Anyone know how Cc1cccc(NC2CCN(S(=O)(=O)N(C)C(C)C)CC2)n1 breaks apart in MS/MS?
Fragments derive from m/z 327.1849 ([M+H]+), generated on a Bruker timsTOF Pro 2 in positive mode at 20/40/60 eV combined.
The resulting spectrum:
- Major, >30%: 327.186 [C15H27N4O2S+]
- Moderate, 5-30%: 84.081 [C5H10N+] / 93.996 [CH4NO2S+] / 109.076 [C6H9N2+] / 123.023 / 177.070 / 254.096 [C11H16N3O2S+]
Collision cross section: 172.6
